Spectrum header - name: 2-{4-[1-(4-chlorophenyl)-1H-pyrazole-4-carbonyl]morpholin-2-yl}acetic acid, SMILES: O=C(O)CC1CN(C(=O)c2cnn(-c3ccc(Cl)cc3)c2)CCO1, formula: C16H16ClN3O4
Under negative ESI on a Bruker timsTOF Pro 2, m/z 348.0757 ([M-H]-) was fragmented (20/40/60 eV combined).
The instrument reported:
m/z 348.0756|100 / 177.0222|57 / 304.0857|37 / 221.0118|25 / 126.0119|18 / 203.0012|14 / 150.0115|9 / 175.0062|8.
